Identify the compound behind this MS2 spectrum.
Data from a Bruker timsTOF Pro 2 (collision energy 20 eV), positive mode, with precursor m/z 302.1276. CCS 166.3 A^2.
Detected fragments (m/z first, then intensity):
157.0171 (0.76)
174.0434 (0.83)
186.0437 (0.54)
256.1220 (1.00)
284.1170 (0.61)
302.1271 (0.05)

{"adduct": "[M+H]+", "formula": "C13H20ClN3O3", "smiles": "c1(C(=O)NCC(CC)(CC)C(=O)O)nn(C)c(C)c1Cl"}
